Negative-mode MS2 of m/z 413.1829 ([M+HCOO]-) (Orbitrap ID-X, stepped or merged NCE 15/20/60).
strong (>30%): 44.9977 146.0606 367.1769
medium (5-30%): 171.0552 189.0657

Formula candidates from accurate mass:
C20H24N4O3 (-0.4 ppm), C19H32Cl2F2 (-0.6 ppm), C8H24F4N10S (+1.3 ppm), C16H28F3N2O2P (+1.8 ppm); 29 CHNOPSFCl formulas within 5 ppm
Which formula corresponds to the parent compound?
C20H24N4O3
Determine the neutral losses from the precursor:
CH2O2 (formic acid from the adduct) to 367.1769
Give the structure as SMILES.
CCn1ccnc1C1OCCCC1NC(=O)c1ccc2c(c1)CCC(=O)N2
